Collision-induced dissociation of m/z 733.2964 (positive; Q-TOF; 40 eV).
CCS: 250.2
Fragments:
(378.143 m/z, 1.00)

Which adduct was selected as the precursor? [2M+Na]+
Neutral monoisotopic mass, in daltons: 355.1532
Give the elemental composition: C19H21N3O4
Any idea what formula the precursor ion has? C38H42N6NaO8+
Key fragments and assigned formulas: 378.143 C19H21N3NaO4+
